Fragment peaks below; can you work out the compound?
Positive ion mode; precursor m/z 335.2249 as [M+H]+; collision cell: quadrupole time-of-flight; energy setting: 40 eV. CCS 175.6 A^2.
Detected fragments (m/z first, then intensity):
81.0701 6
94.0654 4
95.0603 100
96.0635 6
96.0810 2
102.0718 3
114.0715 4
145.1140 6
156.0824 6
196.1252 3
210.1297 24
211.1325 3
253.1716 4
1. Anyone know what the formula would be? C18H27FN4O
2. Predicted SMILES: CN(CC1CC(F)CN1Cc1nccn1C)C(=O)C1CC=CCC1
